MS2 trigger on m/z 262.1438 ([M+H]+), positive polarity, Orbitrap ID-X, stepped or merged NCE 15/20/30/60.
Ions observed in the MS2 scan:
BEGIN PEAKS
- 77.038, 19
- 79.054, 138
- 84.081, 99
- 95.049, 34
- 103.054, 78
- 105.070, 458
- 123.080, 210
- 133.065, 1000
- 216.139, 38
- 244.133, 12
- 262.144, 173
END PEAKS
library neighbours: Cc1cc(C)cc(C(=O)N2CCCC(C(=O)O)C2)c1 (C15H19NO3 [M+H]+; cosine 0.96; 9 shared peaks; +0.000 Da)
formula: C15H19NO3
fragments: 216.139 C14H18NO+, 133.065 C9H9O+, 105.070 C8H9+, 103.054 C8H7+, 95.049 C6H7O+, 84.081 C5H10N+, 79.054 C6H7+
diagnostic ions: 84.081 = tetrahydropyridinium (piperidine type)
groups: carboxylic acid, amide, benzene ring, piperidine
smiles: Cc1cc(C)cc(C(=O)N2CCCCC2C(=O)O)c1
name: 1-(3,5-DIMETHYLBENZOYL)PIPERIDINE-2-CARBOXYLIC ACID
